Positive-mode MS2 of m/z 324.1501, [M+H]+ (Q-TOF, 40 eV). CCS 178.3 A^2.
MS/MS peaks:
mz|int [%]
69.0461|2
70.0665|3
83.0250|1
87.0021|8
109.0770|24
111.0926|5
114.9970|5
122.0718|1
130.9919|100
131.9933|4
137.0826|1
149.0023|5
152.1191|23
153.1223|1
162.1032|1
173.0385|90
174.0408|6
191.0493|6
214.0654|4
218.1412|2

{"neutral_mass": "323.1416", "precursor_ion": "C14H22N5O2S+", "fragments": "152.1191 C8H14N3+, 130.9919 C3H3N2O2S+, 109.0770 C6H9N2+", "formula": "C14H21N5O2S", "smiles": "CCCCc1ccnc(NS(=O)(=O)c2cn(C(C)C)cn2)n1"}
